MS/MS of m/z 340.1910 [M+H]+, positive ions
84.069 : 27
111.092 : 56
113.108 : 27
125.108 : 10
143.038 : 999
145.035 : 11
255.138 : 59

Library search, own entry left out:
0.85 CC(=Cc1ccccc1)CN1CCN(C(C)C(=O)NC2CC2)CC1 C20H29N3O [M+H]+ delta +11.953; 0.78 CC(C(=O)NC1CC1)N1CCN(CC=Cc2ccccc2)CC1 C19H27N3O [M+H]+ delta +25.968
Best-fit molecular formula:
C16H26ClN5O
What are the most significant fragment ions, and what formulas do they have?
255.138 C12H20ClN4+; 143.038 C6H8ClN2+; 111.092 C6H11N2+
Structure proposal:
Cc1nn(C)c(CN2CCN(C(C)C(=O)NC3CC3)CC2)c1Cl
Instrument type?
Bruker timsTOF Pro 2
Collision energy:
40 eV
